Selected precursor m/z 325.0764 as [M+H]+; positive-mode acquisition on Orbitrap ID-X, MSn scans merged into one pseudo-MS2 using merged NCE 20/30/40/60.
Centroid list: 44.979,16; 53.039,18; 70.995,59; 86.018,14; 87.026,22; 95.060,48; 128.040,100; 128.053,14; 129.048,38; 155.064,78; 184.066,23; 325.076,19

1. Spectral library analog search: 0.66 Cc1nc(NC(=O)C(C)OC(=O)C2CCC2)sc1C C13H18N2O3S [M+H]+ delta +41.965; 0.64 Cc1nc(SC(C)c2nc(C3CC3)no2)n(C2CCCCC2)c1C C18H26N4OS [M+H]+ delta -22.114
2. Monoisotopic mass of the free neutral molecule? 324.0699
3. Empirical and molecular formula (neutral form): C15H17ClN2O2S
4. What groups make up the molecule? amide; benzene ring; thiazole; aryl chloride
5. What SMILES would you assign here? Cc1cc(Cl)ccc1OC(C)C(=O)Nc1nc(C)c(C)s1
